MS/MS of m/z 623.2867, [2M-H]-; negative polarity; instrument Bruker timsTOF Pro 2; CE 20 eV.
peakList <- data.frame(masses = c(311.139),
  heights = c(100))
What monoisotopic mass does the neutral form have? 312.1474
Which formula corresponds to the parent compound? C18H20N2O3
